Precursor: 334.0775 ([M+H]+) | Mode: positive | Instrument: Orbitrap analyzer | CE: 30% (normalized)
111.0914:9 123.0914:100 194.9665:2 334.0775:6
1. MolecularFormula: C16H16ClN3OS
2. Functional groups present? amide, benzene ring, thiophene, pyrazole, aryl chloride
3. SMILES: Cc1nn(C)c(C)c1CNC(=O)c1sc2ccccc2c1Cl
